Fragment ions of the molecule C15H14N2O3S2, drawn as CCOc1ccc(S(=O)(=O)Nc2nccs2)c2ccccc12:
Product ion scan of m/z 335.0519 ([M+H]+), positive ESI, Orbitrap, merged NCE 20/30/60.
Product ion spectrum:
115.0539;0.25
159.0438;0.92
161.0594;0.62
171.0805;0.43
187.0754;0.73
189.0909;0.50
235.0425;1.00
335.0522;0.45
